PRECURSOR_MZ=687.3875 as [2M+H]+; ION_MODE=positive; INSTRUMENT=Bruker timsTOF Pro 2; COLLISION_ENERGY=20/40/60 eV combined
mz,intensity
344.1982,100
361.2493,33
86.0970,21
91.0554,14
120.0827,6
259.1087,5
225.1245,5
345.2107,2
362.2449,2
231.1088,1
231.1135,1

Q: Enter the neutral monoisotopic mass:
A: 343.1896
Q: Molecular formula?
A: C19H25N3O3
Q: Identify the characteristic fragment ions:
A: 91.0554 = benzyl/tropylium
Q: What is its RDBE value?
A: 9
Q: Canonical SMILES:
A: O=C(NCC(=O)N1CCCCC1)C1CC(=O)N(Cc2ccccc2)C1
